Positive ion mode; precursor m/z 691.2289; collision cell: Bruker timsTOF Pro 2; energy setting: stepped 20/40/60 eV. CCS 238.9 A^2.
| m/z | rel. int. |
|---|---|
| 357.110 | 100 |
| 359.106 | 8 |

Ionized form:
[2M+Na]+
MONOISOTOPIC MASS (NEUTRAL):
334.1197
Elemental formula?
C16H19ClN4O2
